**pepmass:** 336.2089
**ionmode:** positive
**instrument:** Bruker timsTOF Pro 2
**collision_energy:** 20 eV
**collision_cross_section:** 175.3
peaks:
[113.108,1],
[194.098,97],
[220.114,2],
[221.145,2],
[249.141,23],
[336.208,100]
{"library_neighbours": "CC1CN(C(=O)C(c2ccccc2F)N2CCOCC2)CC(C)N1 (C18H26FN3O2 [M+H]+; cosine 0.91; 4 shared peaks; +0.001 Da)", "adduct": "[M+H]+", "neutral_mass": "335.2009", "formula": "C18H26FN3O2", "groups": "amide; secondary amine; tertiary amine; benzene ring; piperidine; morpholine; aryl fluoride", "smiles": "C1C(NC)CCCN1C(=O)C(c1ccccc1F)N1CCOCC1"}
